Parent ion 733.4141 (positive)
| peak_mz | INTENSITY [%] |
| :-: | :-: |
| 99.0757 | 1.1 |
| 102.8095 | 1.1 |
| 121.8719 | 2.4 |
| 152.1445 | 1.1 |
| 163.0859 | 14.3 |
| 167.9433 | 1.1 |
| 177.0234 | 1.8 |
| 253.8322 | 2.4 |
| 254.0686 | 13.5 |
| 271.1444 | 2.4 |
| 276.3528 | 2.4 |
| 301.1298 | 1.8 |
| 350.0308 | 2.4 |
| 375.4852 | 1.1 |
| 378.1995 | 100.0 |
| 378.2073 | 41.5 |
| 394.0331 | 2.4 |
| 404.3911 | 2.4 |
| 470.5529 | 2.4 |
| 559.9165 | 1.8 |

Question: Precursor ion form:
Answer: [2M+Na]+
Question: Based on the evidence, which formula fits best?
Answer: C18H25N7O
Question: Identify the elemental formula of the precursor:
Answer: C36H50N14NaO2+
Question: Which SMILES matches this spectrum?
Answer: CCn1nnc(C)c1C(=O)N1CC(c2nc(C3CC3)n[nH]2)C(C2CC2)C1
Question: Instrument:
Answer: Bruker timsTOF Pro 2
Question: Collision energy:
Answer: 40 eV
Question: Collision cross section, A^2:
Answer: 274.9
